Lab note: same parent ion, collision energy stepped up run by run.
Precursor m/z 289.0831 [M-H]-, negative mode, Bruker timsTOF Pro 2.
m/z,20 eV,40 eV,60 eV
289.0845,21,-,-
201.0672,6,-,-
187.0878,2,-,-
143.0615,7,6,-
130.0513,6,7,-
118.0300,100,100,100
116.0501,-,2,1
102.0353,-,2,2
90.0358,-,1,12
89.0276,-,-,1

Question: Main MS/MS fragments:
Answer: 118.0300 C7H4NO-; 90.0358 C6H4N-
Question: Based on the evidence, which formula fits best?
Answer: C14H14N2O5
Question: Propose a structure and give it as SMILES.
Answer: N#Cc1ccc(OCC(=O)N2CCOC(C(=O)O)C2)cc1
